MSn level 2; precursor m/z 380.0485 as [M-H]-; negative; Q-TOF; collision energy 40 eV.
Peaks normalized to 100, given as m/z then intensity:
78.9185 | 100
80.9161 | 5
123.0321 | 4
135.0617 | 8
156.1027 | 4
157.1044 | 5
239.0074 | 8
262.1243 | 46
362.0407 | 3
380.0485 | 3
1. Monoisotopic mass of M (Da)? 381.0576
2. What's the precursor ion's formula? C17H19BrNO4-
3. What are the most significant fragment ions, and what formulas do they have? 239.0074 C11H12BrO-, 156.1027 C8H14NO2-, 123.0321 C6H5NO2-, 78.9185 Br-
4. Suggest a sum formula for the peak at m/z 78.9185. Br-
5. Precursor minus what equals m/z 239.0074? C6H7NO3
6. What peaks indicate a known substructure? 78.9185 = bromide
7. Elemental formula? C17H20BrNO4
8. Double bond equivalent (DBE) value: 8
9. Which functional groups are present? carboxylic acid; amide; benzene ring; aryl bromide
10. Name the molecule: 2-({[4-(4-bromophenyl)oxan-4-yl]methyl}carbamoyl)cyclopropane-1-carboxylic acid
11. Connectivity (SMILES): O=C(O)C1CC1C(=O)NCC1(c2ccc(Br)cc2)CCOCC1
